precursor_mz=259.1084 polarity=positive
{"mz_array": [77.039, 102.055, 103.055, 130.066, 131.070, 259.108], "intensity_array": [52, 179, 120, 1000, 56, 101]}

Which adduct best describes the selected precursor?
[M+H]+
What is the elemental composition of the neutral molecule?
C14H14N2O3
Peak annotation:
130.066 C9H8N+, 102.055 C4H8NO2+, 77.039 C6H5+
Which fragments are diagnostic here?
130.066 = indolylmethyl (quinolinium), 77.039 = phenyl
Anyone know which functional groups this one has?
carboxylic acid; amide; benzene ring; indole
Structure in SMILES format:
O=C(O)C1CN(C(=O)Cc2c[nH]c3ccccc23)C1
Instrument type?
Bruker timsTOF Pro 2
Collision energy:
stepped 20/40/60 eV
